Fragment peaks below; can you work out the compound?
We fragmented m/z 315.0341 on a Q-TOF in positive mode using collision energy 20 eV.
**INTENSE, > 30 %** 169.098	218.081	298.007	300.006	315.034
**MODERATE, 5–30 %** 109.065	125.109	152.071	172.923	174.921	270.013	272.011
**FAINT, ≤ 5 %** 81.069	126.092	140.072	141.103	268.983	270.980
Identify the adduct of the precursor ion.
[M+H]+
Monoisotopic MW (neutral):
314.0266
What's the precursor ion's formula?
C12H16BrN2O3+
Which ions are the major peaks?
298.007 C12H13BrNO3+, 218.081 C12H12NO3+, 169.098 C8H13N2O2+
What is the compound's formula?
C12H15BrN2O3
Propose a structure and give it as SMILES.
CC1CCC(C(N)=O)CN1C(=O)c1ccc(Br)o1
